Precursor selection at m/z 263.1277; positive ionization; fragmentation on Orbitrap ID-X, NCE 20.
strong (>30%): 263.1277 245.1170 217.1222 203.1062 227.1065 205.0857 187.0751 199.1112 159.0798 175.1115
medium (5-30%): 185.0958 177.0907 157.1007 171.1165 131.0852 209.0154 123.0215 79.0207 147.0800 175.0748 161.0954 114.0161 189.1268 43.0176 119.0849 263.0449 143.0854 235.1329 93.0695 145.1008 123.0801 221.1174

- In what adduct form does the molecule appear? [M+H-H2O]+
- Annotated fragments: 245.1170 C15H17O3+, 227.1065 C15H15O2+, 217.1222 C14H17O2+, 205.0857 C12H13O3+, 203.1062 C13H15O2+, 199.1112 C14H15O+, 187.0751 C12H11O2+, 159.0798 C11H11O+
- Which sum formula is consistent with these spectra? C15H20O5
- Calc. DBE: 6
- Predicted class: Lipids and lipid-like molecules / Prenol lipids
- Which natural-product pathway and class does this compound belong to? Terpenoids > Sesquiterpenoids
- What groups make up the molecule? lactone
- Compound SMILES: C=C1C(=O)OC2OC3(C)CCC4C(C)CCC1C24OO3
- Can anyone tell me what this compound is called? Artemisitene
